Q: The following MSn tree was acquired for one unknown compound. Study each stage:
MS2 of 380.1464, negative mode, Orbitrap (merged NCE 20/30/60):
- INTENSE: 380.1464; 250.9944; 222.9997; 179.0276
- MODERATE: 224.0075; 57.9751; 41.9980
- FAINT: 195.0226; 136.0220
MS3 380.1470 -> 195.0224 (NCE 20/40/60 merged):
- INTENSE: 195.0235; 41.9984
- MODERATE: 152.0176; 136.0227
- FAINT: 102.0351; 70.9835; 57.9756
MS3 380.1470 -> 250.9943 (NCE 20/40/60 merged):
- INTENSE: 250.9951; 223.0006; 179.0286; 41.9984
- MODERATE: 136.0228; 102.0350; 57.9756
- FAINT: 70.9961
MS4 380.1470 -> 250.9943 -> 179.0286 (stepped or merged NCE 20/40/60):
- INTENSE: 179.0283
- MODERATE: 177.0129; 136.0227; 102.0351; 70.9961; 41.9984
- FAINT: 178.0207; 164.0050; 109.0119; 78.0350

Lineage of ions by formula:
C18H26N3O2S2- -(C8H19N)-> C10H7N2O2S2- -(C2OS)-> C8H7N2OS-
1. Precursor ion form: [M-H]-
2. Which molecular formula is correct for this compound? C18H27N3O2S2
3. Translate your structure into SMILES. CCCCN(CCCC)C(=O)CSc1nc2sc(C)c(C)c2c(=O)[nH]1
